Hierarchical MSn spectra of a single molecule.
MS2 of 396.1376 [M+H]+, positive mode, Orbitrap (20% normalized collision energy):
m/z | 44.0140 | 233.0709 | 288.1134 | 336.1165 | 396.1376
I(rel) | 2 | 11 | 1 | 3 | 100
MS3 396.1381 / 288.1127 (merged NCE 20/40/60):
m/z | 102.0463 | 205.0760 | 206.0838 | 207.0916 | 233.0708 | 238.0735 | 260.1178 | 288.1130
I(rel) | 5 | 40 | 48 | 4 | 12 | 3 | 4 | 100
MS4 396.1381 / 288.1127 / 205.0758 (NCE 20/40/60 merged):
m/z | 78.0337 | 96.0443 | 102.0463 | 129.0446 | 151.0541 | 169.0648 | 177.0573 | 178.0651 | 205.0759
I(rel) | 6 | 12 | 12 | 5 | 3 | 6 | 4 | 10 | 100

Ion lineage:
C21H22N3O3S+, minus C3H8O2S gives C18H14N3O+, minus C4H5NO gives C14H9N2+
{"formula": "C21H21N3O3S", "smiles": "COC(=O)C(CCSC)NC(=O)c1cc(-c2ccccn2)nc2ccccc12"}
